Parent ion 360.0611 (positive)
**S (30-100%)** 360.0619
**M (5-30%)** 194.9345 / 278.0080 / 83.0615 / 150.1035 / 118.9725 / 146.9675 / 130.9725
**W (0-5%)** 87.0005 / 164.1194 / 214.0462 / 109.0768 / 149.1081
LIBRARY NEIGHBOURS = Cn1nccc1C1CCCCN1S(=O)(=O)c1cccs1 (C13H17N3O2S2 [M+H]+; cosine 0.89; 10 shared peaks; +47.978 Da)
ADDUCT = [M+H]+
FORMULA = C14H18ClN3O2S2
FRAGMENTS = 278.0080 C10H13ClNO2S2+, 194.9345 C5H4ClO2S2+, 83.0615 C4H7N2+
GROUPS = sulfonamide, piperidine, thiophene, pyrazole, aryl chloride
SMILES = Cc1cc(S(=O)(=O)N2CCCCC2c2ccnn2C)sc1Cl
INSTRUMENT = Bruker timsTOF Pro 2
COLLISION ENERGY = 20/40/60 eV combined
CCS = 179.1
